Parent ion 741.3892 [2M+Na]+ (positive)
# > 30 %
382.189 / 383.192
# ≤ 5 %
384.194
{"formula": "C23H25N3O", "instrument": "Bruker timsTOF Pro 2", "collision_energy": "stepped 20/40/60 eV", "ccs": "276.9"}
